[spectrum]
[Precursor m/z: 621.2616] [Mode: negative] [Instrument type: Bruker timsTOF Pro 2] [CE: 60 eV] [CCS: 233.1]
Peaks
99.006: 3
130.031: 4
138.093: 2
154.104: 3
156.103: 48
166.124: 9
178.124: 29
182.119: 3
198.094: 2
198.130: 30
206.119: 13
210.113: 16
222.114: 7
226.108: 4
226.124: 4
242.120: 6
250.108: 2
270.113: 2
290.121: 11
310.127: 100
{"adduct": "[2M-H]-", "formula": "C13H20F3NO4", "groups": "carboxylic acid, amide, piperidine, trifluoromethyl", "smiles": "C(C)(OCC(F)(F)F)C(=O)N1CCCCC1CCC(=O)O"}
